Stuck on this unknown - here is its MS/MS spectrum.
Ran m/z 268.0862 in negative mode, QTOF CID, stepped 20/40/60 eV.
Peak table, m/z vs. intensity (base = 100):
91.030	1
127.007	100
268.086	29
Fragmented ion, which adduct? [M-H]-
What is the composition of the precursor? C12H15ClN3O2-
Looking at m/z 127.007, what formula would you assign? C5H4ClN2-
Write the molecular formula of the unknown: C12H16ClN3O2
How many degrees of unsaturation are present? 6
Annotation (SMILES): CC1(CO)CCCN1C(=O)Nc1cncc(Cl)c1
